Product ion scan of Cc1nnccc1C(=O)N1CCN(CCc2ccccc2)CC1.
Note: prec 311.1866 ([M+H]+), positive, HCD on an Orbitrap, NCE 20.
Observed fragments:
105.0698 35
190.0974 4
207.1240 3
219.1241 4
268.1443 8
311.1865 100
